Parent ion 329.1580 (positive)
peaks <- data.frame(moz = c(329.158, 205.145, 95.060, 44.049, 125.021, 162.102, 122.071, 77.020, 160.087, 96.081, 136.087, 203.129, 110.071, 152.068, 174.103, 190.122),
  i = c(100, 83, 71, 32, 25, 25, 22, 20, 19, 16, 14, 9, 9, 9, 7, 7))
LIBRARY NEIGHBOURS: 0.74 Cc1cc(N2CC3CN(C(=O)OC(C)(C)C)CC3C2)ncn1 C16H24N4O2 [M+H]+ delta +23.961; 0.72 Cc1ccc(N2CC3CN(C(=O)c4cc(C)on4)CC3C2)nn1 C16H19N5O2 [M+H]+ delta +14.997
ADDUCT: [M+H]+
FORMULA: C15H19F3N4O
GROUPS: amide, pyrrolidine, pyrimidine, trifluoromethyl
SMILES: Cc1cc(N2CC3CN(C(=O)CCC(F)(F)F)CC3C2)ncn1
INSTRUMENT: Orbitrap ID-X
COLLISION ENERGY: NCE 60%
